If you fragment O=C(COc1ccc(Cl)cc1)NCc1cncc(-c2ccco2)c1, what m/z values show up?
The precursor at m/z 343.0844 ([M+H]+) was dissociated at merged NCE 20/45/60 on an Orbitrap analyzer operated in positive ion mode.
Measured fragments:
130.0650 (2, C9H8N+), 158.0599 (7, C10H8NO+), 159.0677 (35), 173.0709 (79, C10H9N2O+), 186.0549 (9, C11H8NO2+), 215.0816 (4, C12H11N2O2+), 216.0892 (6, C12H12N2O2+), 343.0840 (100, C18H16ClN2O3+)
